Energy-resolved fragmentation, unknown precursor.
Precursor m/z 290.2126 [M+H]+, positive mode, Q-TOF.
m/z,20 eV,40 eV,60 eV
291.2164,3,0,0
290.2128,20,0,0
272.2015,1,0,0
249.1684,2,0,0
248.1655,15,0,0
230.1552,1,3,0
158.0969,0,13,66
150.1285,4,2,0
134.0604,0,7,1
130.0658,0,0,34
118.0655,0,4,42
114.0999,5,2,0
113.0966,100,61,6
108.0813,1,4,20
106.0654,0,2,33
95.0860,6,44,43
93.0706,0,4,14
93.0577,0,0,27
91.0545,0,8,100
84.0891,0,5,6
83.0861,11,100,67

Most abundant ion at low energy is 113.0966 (C7H13O+); at high energy it is 91.0545 (C7H7+).
FRAGMENTS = 248.1655 C15H22NO2+; 158.0969 C11H12N+; 130.0658 C9H8N+; 118.0655 C8H8N+; 113.0966 C7H13O+; 108.0813 C7H10N+; 106.0654 C7H8N+; 95.0860 C7H11+
FORMULA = C18H27NO2
SMILES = Cc1cccc(C(C)C)c1NC(=O)C1OCCC1C(C)C
